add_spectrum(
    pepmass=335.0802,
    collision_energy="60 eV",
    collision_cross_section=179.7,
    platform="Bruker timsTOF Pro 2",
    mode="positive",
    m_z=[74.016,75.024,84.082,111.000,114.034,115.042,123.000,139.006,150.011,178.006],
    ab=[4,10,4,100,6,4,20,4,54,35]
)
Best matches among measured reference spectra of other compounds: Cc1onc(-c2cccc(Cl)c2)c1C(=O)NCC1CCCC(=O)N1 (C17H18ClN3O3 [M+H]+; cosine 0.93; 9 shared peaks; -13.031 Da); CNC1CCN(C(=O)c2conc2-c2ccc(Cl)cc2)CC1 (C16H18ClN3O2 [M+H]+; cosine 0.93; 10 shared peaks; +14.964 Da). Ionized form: [M+H]+. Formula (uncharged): C16H15ClN2O4. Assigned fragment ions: 178.006 C9H5ClNO+; 150.011 C8H5ClN+; 111.000 C6H4Cl+. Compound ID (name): 1-[3-(3-chlorophenyl)-1,2-oxazole-5-carbonyl]piperidine-3-carboxylic acid. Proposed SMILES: O=C(O)C1CCCN(C(=O)c2cc(-c3cccc(Cl)c3)no2)C1.
